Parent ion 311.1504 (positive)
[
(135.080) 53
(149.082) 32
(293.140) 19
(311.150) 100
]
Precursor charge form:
[M+H]+
What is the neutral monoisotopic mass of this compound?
310.1430
Formulas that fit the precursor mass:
C17H18N4O2 (+0.5 ppm), C12H19ClN8 (+3.2 ppm), C16H22O6 (+4.8 ppm); 17 CHNOPSFCl formulas within 5 ppm
Elemental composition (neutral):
C17H18N4O2
What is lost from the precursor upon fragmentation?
H2O (water) to 293.140
Which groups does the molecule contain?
amide, benzene ring, pyridine
Annotation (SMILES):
CCOc1ccc(CC(=O)Nc2cccn3nc(C)nc23)cc1
Identity:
2-(4-ETHOXYPHENYL)-N-{2-METHYL-[1,2,4]TRIAZOLO[1,5-A]PYRIDIN-8-YL}ACETAMIDE
MS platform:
Orbitrap ID-X
CE:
NCE 20%
